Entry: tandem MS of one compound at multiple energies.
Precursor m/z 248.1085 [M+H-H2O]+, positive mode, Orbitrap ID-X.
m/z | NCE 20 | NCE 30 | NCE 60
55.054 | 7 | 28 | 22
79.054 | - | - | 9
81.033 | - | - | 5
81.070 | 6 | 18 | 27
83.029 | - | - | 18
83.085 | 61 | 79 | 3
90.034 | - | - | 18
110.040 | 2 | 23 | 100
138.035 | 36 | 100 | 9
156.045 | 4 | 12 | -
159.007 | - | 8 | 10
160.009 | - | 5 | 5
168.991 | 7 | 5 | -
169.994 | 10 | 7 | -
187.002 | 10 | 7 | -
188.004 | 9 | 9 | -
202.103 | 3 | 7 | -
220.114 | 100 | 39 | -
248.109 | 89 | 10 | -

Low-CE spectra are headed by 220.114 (C13H15FNO+); high-CE spectra are headed by 110.040 (C6H5FN+).
Question: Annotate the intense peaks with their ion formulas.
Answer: 220.114 C13H15FNO+; 138.035 C7H5FNO+; 110.040 C6H5FN+; 90.034 C6H4N+; 83.085 C6H11+; 81.070 C6H9+; 55.054 C4H7+
Question: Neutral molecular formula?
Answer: C14H16FNO3
Question: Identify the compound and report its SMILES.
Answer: O=C(O)C1CCCCC1C(=O)Nc1ccccc1F
